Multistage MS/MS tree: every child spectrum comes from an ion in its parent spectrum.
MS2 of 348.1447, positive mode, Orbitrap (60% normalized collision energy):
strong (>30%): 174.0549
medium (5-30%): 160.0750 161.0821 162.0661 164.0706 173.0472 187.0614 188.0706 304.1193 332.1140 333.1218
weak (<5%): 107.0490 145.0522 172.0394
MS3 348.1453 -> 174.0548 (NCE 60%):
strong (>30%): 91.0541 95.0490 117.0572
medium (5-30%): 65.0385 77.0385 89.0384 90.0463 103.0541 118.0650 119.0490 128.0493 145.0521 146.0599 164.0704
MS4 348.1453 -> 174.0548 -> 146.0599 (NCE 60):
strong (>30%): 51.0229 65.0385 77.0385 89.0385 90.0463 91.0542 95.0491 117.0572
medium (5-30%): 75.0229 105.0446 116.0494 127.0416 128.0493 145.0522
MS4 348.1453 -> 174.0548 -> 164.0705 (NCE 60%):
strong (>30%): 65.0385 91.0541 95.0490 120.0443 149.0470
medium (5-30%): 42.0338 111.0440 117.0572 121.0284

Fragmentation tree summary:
C19H18N5O2+ -(C9H10N4)-> C10H8NO2+ -(CO)-> C9H8NO+
1. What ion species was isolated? [M+H]+
2. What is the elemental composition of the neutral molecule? C19H17N5O2
3. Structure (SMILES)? CC1(C)C(=O)Nc2ccc(C(=O)Nc3ccc(-n4cnnc4)cc3)cc21
4. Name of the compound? 3,3-dimethyl-2-oxo-N-[4-(4H-1,2,4-triazol-4-yl)phenyl]-2,3-dihydro-1H-indole-5-carboxamide
